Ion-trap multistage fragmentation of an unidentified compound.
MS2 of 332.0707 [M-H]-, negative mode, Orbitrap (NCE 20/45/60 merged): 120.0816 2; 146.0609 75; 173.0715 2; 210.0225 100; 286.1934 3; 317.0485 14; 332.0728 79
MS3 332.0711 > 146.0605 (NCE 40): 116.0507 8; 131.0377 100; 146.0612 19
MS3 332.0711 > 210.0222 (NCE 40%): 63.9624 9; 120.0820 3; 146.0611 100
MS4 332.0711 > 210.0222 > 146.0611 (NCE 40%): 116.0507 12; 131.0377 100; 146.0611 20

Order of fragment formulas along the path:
C15H14N3O4S- -(C6H6N2O3S)-> C9H8NO-
C15H14N3O4S- -(C6H6N2O)-> C9H8NO3S- -(O2S)-> C9H8NO-
Anyone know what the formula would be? C15H15N3O4S. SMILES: COc1ccc(NS(=O)(=O)c2ccc3c(c2)CC(=O)N3C)cn1.
